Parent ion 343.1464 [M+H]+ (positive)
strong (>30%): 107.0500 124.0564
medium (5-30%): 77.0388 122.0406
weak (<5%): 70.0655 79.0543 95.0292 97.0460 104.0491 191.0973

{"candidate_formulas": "C13H25Cl2FN4O (+0.5 ppm), C12H25ClFN4O2P (+1.0 ppm), C19H19FN2O3 (+3.4 ppm), C16H24Cl2N4 (+3.9 ppm), C17H19ClN6 (+9.2 ppm); 65 CHNOPSFCl formulas within 10 ppm", "formula": "C19H19FN2O3", "fragments": "124.0564 C7H7FN+, 122.0406 C7H5FN+, 79.0543 C6H7+, 77.0388 C6H5+", "diagnostic_ions": "77.0388 = phenyl", "groups": "amide; lactam; phenol; benzene ring; aryl fluoride", "name": "N-[1-(2-fluorophenyl)-2-oxopyrrolidin-3-yl]-2-(3-hydroxyphenyl)-N-methylacetamide", "smiles": "CN(C(=O)Cc1cccc(O)c1)C1CCN(c2ccccc2F)C1=O", "instrument": "Bruker timsTOF Pro 2", "collision_energy": "60 eV", "ccs": "180.2"}
